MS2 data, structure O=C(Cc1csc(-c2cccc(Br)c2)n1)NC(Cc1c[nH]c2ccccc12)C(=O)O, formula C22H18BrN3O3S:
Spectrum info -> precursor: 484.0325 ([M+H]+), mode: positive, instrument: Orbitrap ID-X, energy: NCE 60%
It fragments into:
peak 44.979 I=8.5
peak 70.995 I=62.3
peak 118.065 I=17.3 <C8H8N+>
peak 130.065 I=29.2 <C9H8N+>
peak 132.081 I=45.6 <C9H10N+>
peak 142.065 I=13.0 <C10H8N+>
peak 144.081 I=13.2 <C10H10N+>
peak 146.060 I=57.4
peak 159.092 I=70.1 <C10H11N2+>
peak 160.076 I=6.8 <C10H10NO+>
peak 169.076 I=7.5 <C11H9N2+>
peak 170.060 I=21.1 <C11H8NO+>
peak 188.071 I=21.9 <C11H10NO2+>
peak 206.084 I=17.0
peak 251.948 I=100.0 <C10H7BrNS+>
peak 279.943 I=12.8 <C11H7BrNOS+>
